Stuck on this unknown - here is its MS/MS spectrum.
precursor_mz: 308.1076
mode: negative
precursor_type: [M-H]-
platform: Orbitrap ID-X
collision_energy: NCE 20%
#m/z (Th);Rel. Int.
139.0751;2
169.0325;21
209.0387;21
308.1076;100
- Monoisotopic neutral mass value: 309.1147
- Elemental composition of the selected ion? C14H18N3O3S-
- Peak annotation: 169.0325 C8H9O2S-
- What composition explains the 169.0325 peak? C8H9O2S-
- From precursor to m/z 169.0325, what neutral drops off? C6H9N3O
- From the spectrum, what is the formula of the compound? C14H19N3O3S
- DBE: 7
- Present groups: sulfonamide; benzene ring
- Deduced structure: CCc1ccccc1S(=O)(=O)Nc1nnc(C(C)(C)C)o1
